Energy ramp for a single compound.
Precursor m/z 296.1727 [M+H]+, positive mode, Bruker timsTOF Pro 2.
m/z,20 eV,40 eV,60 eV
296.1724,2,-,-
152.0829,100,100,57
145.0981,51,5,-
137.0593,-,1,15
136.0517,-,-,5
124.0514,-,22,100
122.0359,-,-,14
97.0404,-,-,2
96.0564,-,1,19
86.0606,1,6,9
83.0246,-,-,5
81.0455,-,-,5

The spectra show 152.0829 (C7H10N3O+) as the strongest signal at low energy, with 124.0514 (C5H6N3O+) taking its place at high energy.
{"formula": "C13H21N5O3", "smiles": "CCc1cc(NC(=O)N2CCOC(C(=O)NC)C2)n(C)n1"}
